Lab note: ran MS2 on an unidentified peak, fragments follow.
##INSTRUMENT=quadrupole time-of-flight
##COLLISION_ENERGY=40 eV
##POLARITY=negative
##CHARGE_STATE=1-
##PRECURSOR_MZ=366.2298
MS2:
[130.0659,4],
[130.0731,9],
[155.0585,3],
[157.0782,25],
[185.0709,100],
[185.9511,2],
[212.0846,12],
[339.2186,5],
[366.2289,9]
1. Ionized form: [M-H]-
2. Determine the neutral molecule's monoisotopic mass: 367.2372
3. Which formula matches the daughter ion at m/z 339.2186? C20H27N4O-
4. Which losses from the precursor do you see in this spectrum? CHN (hydrogen cyanide) to 339.2186
5. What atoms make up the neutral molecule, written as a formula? C21H29N5O
6. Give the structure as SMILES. Cc1ccc(-n2cc(NC(=O)N3CCC(C4CCNC4)CC3)cn2)c(C)c1
